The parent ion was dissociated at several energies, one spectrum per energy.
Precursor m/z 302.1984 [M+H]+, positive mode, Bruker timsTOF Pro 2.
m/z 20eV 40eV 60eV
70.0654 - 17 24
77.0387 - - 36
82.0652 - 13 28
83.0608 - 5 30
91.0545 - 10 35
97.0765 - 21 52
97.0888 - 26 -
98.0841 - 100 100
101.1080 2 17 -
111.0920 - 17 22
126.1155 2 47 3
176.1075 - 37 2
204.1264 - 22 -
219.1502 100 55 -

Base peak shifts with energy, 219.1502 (C13H19N2O+) first, then 98.0841 (C5H10N2+) at the top of the ramp.
1. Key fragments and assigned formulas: 219.1502 C13H19N2O+, 204.1264 C10H14N5+, 176.1075 C11H14NO+, 126.1155 C7H14N2+, 111.0920 C6H11N2+, 101.1080 C5H13N2+, 98.0841 C5H10N2+, 97.0888 C6H11N+
2. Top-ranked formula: C16H23N5O
3. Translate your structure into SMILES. Cn1cnnc1CN1CCN(CCOc2ccccc2)CC1
